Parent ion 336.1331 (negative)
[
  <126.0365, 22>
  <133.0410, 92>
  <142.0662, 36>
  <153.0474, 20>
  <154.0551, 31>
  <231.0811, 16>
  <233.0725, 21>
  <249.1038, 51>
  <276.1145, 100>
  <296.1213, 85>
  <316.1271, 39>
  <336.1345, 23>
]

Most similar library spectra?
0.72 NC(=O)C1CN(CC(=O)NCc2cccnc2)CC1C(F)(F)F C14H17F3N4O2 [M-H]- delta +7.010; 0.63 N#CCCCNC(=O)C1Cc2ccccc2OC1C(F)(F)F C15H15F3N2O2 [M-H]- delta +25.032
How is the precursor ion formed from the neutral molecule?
[M-H]-
Formulas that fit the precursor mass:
C17H18F3N3O (+0.5 ppm), C19H22ClF2N (-1.5 ppm), C14H20ClN7O (-4.2 ppm), C11H20F5N3O3 (-6.2 ppm), C10H21FN7O3P (-7.0 ppm); 50 CHNOPSFCl formulas within 10 ppm
Formula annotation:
C17H18F3N3O
Interpreted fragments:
296.1213 C17H15FN3O-; 276.1145 C17H14N3O-; 249.1038 C16H13N2O-
Best-matching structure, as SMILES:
CN1CC(C(=O)NC2(c3cccc(C#N)c3)CC2)C(C(F)(F)F)C1
Instrument:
Bruker timsTOF Pro 2
Which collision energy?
stepped 20/40/60 eV
Collision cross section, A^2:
176.8
